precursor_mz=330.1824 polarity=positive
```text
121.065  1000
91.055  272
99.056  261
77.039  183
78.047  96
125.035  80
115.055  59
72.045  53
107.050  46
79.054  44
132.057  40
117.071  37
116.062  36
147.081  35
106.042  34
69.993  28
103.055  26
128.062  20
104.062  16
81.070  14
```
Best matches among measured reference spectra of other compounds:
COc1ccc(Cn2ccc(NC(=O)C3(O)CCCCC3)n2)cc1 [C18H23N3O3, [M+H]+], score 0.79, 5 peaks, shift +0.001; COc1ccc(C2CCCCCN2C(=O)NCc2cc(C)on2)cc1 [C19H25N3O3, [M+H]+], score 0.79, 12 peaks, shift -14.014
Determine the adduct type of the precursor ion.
[M+H]+
Determine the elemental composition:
C18H23N3O3
Molecular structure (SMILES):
COc1ccc(C2CCCCCN2C(=O)Nc2cc(C)on2)cc1
Known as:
2-(4-methoxyphenyl)-N-(5-methyl-1,2-oxazol-3-yl)azepane-1-carboxamide
Instrument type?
Bruker timsTOF Pro 2
Collision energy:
60 eV
CCS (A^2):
174.4
